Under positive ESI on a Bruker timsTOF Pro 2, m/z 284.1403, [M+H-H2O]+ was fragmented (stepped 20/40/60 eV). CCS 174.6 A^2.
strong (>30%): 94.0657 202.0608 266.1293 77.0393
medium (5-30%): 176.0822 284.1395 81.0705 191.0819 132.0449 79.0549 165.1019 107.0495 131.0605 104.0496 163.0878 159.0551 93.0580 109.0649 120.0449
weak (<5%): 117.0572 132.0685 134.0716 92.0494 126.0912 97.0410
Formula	C16H19N3O3
Smiles	O=C(Cc1noc(CC2(O)CCCC2)n1)Nc1ccccc1
Name	2-{5-[(1-hydroxycyclopentyl)methyl]-1,2,4-oxadiazol-3-yl}-N-phenylacetamide
